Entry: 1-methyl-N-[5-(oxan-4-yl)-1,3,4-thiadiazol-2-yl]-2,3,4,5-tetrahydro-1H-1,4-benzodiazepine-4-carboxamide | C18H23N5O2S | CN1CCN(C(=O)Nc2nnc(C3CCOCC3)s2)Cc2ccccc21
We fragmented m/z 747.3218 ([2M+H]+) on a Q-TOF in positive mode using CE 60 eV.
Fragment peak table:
121.089 → 4 C8H11N+
146.097 → 34 C10H12N+
163.123 → 100 C10H15N2+
164.118 → 3 C9H14N3+
164.133 → 3
174.080 → 3
189.103 → 12 C11H13N2O+
212.049 → 58 C8H10N3O2S+
